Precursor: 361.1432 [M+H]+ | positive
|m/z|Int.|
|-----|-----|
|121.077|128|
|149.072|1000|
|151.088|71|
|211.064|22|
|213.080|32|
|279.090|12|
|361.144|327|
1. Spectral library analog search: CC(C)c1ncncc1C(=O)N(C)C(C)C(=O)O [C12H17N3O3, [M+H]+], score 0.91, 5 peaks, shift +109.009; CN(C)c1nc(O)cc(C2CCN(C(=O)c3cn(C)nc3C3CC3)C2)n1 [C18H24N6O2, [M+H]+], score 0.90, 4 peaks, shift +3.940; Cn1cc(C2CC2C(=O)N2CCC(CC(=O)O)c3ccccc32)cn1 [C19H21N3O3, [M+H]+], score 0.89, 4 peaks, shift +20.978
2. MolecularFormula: C18H21ClN4O2
3. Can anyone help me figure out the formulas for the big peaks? 213.080 C10H14ClN2O+; 149.072 C8H9N2O+; 121.077 C7H9N2+
4. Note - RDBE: 10
5. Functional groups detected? amide; aniline nitrogen; benzene ring; morpholine; pyrazole; aryl chloride
6. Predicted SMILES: Cn1cc(C2CC2C(=O)Nc2cccc(Cl)c2N2CCOCC2)cn1
7. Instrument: Bruker timsTOF Pro 2
8. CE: 20 eV
9. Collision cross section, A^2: 197.9
